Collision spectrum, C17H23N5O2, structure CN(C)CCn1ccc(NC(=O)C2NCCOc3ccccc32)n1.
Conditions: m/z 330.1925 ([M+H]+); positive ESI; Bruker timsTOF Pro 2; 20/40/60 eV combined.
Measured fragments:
FAINT (<5%): 91.055 [C7H7+], 121.066 [C8H9O+], 183.124 [C8H15N4O+]
MODERATE (5-30%): 155.130 [C7H15N4+], 72.082 [C4H10N+], 131.050 [C9H7O+]
INTENSE (>30%): 148.077 [C9H10NO+], 330.193 [C17H24N5O2+]
CCS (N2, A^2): 177.0
